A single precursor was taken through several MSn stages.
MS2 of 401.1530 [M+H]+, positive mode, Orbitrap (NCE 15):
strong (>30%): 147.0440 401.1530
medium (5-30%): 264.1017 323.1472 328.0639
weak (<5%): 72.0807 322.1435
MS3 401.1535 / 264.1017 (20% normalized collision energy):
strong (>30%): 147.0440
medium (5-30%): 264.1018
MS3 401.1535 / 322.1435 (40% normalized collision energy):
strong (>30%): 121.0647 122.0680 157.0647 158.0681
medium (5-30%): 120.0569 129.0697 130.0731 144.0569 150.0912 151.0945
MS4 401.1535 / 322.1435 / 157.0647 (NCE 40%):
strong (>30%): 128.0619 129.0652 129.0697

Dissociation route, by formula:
C21H25N2O4S+, minus C4H11NO2S gives C17H14NO2+
Formula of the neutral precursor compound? C21H24N2O4S. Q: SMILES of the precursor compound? CCN(CC)S(=O)(=O)c1ccc2c(c1)CCN2C(=O)c1ccc2c(c1)CCO2.
